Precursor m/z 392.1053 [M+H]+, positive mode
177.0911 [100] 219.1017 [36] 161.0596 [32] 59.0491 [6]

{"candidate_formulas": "C20H19ClFNO4 (-1.6 ppm), C15H16F3N3O6 (-2.8 ppm), C17H19ClN5O2P (+3.9 ppm); 80 CHNOPSFCl formulas within 5 ppm", "formula": "C20H19ClFNO4", "groups": "amide; ketone; alcohol; benzene ring; aryl fluoride; aryl chloride", "name": "Tonabersat", "smiles": "O=C(C)c1ccc2c(c1)C(NC(=O)c1ccc(F)c(Cl)c1)C(O)C(C)(C)O2", "instrument": "Orbitrap ID-X", "collision_energy": "NCE 15%"}
